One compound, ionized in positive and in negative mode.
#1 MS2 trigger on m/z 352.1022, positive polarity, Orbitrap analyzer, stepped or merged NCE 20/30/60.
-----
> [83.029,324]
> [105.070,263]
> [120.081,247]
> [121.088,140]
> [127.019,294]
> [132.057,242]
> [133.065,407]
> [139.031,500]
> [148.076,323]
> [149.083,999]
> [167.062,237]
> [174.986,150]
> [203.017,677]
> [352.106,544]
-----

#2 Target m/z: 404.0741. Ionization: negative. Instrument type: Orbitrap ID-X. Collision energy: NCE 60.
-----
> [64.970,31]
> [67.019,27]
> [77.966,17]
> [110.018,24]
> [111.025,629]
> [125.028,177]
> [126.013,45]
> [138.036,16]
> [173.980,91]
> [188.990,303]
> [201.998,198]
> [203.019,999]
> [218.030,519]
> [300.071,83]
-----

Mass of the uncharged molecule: 369.1055 from 352.1022 as [M+H-H2O]+; 369.1047 from 404.0741 as [M+Cl]-.
Q: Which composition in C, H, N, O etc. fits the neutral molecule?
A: C17H20FNO5S
Q: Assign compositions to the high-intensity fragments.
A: from the [M+H-H2O]+ precursor, 203.017 C8H8FO3S+, 149.083 C9H11NO+, 148.076 C9H10NO+, 133.065 C9H9O+, 83.029 C5H4F+
Q: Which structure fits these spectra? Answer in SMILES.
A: CCOc1ccc(S(=O)(=O)NCC(O)(c2ccco2)C2CC2)cc1F
